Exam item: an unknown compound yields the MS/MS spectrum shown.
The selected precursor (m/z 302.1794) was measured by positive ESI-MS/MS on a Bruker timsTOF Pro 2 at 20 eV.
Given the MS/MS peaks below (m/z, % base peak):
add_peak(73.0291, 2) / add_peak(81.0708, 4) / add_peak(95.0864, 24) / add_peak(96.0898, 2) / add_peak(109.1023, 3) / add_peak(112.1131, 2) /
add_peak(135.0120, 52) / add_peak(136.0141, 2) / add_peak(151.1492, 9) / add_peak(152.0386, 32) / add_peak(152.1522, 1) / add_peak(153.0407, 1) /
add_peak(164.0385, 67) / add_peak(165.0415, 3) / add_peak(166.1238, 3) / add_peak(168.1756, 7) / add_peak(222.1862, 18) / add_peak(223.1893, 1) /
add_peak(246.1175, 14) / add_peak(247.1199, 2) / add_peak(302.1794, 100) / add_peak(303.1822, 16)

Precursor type [M+H]+; M(neutral) = 302.1794 - 1.0073 = 301.1721 Da.
12 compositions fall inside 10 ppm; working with C15H27NO3S (+3.2 ppm; RDBE 3).
Fragment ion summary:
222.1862 C14H24NO+, loss of CH4O2S
164.0385 C5H10NO3S+, loss of C10H18
152.0386 C4H10NO3S+, loss of C11H18
135.0120 C4H7O3S+, loss of C11H21N
95.0864 C7H11+, loss of C8H17NO3S
Assigned: 3-methanesulfonyl-1-[1-(propan-2-yl)-2-azaspiro[3.5]nonan-2-yl]propan-1-one / C15H27NO3S / CC(C)C1N(C(=O)CCS(C)(=O)=O)CC12CCCCC2
